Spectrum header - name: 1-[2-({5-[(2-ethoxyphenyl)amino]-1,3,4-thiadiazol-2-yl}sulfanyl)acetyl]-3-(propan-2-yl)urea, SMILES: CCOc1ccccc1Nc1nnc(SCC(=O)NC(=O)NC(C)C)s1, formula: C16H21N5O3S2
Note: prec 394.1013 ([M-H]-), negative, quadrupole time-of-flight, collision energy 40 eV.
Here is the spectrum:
abundant (above 30% of base peak): 132.033 161.072
less abundant (5-30%): 88.994 90.001 130.007 174.047 205.984 218.039 251.019
low abundance (below 5%): 89.947 113.989 174.012
Ion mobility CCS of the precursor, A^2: 200.4
